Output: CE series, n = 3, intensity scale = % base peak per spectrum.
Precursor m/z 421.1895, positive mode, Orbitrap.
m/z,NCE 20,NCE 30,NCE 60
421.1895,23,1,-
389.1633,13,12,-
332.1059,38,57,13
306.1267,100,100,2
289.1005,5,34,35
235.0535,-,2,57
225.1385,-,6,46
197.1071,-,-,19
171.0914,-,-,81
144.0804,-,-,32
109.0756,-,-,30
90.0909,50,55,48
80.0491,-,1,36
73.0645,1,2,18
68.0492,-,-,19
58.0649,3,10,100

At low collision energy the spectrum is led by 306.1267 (C15H20N3O2S+); at high energy, 58.0649 (C3H8N+) takes over.
Adduct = [M+H]+
Fragments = 389.1633 C19H25N4O3S+, 332.1059 C16H18N3O3S+, 306.1267 C15H20N3O2S+, 289.1005 C15H17N2O2S+, 235.0535 C11H11N2O2S+, 225.1385 C15H17N2+, 197.1071 C13H13N2+, 171.0914 C11H11N2+
Formula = C20H28N4O4S
Smiles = COCCCNC(=O)NC1CCN(C2=NS(=O)(=O)C(c3ccccc3)=C2C)CC1
Name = 1-(3-METHOXYPROPYL)-3-[1-(4-METHYL-1,1-DIOXIDO-5-PHENYL-3-ISOTHIAZOLYL)-4-PIPERIDINYL]UREA
